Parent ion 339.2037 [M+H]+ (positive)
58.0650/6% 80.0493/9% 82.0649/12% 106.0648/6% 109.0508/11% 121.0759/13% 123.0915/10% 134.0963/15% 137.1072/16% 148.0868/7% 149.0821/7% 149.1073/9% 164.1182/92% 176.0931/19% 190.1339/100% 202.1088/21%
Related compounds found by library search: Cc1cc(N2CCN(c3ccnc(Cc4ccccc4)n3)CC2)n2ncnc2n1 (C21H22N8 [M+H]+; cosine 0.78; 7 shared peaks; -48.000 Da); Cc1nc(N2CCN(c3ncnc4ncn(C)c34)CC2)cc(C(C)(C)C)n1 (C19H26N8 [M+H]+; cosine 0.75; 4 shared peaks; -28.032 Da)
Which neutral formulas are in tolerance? C13H27FN4O5 (-0.4 ppm), C9H23F5N8 (-0.5 ppm), C17H22N8 (-0.9 ppm), C14H31FN4S2 (-2.9 ppm); 12 CHNOPSFCl formulas within 5 ppm
Chemical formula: C17H22N8
Which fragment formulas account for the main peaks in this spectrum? 202.1088 C10H12N5+, 190.1339 C11H16N3+, 164.1182 C9H14N3+
SMILES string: Cc1cc(N2CCN(c3nc(C)nc(C)c3C)CC2)n2ncnc2n1
Which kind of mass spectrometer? Orbitrap ID-X
Collision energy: NCE 60%
